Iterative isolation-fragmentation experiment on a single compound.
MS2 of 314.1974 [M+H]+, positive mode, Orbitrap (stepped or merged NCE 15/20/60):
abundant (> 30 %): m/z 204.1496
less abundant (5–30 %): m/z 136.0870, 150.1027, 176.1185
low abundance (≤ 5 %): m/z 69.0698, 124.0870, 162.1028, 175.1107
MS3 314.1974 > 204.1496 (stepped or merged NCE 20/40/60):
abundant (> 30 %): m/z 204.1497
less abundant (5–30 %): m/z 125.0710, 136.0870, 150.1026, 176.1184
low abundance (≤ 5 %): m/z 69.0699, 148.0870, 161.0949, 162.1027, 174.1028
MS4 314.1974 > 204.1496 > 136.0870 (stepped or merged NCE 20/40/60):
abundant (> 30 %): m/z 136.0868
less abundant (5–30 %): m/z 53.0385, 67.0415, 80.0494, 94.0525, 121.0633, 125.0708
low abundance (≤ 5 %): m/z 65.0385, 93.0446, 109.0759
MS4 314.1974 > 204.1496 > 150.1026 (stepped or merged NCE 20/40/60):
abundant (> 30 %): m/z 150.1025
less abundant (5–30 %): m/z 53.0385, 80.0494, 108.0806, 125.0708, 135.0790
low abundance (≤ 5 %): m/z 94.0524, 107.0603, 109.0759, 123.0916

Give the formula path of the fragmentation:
C17H24N5O+ -(C5H6N2O)-> C12H18N3+ -(C5H8)-> C7H10N3+
C17H24N5O+ -(C5H6N2O)-> C12H18N3+ -(C4H6)-> C8H12N3+
1. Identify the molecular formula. C17H23N5O
2. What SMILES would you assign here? CCc1cnc(N2CCC(COc3ccc(C)nn3)CC2)nc1
